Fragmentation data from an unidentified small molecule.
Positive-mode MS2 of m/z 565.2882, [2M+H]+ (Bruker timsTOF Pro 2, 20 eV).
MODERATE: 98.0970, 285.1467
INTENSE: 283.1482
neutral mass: 282.1402
precursor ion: C28H45N4O4S2+
fragments: 98.0970 C6H12N+
formula: C14H22N2O2S
groups: sulfone; secondary amine; aniline nitrogen; benzene ring; piperidine
smiles: c1cc(S(=O)(=O)CC)ccc1NC1CCCNC1C
